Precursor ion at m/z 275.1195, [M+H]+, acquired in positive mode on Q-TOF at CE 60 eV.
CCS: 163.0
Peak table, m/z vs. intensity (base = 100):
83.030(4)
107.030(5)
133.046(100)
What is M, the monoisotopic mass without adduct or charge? 274.1118. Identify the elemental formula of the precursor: C15H16FN2O2+. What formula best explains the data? C15H15FN2O2. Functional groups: amide; secondary amine; benzene ring; piperazine; furan; aryl fluoride. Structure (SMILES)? O=C(c1ccc(-c2ccc(F)cc2)o1)N1CCNCC1.
